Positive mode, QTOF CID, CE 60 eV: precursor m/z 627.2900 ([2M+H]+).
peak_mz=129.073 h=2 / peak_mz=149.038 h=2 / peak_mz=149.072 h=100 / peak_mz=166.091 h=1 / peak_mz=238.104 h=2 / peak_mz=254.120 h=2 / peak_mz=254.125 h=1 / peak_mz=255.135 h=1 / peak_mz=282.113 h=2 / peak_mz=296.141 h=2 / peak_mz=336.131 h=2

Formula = C17H19N3O3
Precursor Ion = C34H39N6O6+
Rdbe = 10
Smiles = COC(=O)Cc1cccc(NC(=O)c2[nH]nc3c2CCCC3)c1
Name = methyl 2-[3-(4,5,6,7-tetrahydro-2H-indazole-3-amido)phenyl]acetate
